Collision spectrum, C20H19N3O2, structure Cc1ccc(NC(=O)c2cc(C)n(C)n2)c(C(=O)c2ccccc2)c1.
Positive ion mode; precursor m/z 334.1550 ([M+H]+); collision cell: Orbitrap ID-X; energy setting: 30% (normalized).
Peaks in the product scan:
141.0654 100
123.0549 60 C6H7N2O+
316.1446 13 C20H18N3O+
212.1181 9 C13H14N3+
105.0331 7 C7H5O+
